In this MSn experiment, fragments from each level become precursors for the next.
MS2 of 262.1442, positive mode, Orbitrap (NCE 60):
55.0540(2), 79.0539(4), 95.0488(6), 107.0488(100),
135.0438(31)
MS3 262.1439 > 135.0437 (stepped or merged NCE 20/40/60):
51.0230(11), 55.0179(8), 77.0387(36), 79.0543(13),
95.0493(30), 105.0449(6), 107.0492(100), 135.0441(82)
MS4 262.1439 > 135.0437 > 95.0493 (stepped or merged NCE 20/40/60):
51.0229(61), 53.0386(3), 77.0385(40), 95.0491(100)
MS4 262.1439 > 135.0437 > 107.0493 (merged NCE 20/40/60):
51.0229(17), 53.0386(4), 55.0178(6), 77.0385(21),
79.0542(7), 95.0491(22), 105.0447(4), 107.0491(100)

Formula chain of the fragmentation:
C15H20NO3+ -(C7H13NO)-> C8H7O2+ -(C2O)-> C6H7O+
C15H20NO3+ -(C7H13NO)-> C8H7O2+ -(CO)-> C7H7O+
What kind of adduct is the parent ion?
[M+H]+
What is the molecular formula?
C15H19NO3
What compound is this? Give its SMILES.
c1(CNC(=O)CCC2CCC2)ccc(C(=O)O)cc1
